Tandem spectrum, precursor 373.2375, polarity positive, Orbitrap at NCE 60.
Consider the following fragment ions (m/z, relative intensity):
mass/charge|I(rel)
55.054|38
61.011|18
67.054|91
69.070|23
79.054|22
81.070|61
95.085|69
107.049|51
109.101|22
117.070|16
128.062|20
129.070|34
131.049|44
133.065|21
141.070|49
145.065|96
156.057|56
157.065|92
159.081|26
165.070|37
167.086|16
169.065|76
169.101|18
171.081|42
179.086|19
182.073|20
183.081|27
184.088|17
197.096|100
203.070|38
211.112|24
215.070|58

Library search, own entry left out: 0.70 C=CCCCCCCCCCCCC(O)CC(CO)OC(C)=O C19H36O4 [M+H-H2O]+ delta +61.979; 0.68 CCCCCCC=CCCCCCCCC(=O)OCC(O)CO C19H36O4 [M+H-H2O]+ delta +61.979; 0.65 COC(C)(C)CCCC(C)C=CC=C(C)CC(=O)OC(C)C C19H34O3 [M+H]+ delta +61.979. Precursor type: [M+H-H2O]+. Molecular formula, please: C23H34O5. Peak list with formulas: 197.096 C14H13O+, 169.065 C12H9O+, 157.065 C11H9O+, 145.065 C10H9O+, 67.054 C5H7+. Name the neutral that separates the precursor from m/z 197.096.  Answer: C9H20O3. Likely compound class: Benzenoids > Benzene and substituted derivatives > Phenoxyacetic acid derivatives. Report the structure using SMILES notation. C1c2c(cccc2OCC(=O)O)CC2C1CC(O)C2CCC(O)CCCCC. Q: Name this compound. Treprostinil.
